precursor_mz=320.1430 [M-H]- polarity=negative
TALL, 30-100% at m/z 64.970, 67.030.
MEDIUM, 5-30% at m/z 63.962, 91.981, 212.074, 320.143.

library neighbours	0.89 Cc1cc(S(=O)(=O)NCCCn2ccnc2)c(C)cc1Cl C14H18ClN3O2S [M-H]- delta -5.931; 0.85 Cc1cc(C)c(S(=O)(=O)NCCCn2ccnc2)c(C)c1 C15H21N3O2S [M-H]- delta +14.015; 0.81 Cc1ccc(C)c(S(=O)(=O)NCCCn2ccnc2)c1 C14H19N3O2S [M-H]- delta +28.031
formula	C16H23N3O2S
rdbe	7
smiles	Cc1cc(C)c(C)c(S(=O)(=O)NCCCn2ccnc2)c1C
instrument	Orbitrap ID-X
collision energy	45% (normalized)
